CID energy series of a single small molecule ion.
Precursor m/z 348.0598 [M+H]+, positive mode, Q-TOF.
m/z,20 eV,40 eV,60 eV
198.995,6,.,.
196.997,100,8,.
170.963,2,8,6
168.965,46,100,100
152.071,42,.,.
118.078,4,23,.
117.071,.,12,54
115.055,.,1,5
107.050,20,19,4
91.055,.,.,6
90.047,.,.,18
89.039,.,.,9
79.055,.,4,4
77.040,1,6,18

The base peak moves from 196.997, C9H10Br+, at the lowest energy to 168.965, C7H6Br+, at the highest.
Major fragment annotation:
196.997 C9H10Br+, 168.965 C7H6Br+, 152.071 C8H10NO2+, 118.078 C9H10+, 117.071 C9H9+, 107.050 C7H7O+, 90.047 C7H6+, 77.040 C6H5+
Molecular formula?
C17H18BrNO2
Connectivity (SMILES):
CCC(NC(=O)COc1ccccc1)c1ccc(Br)cc1
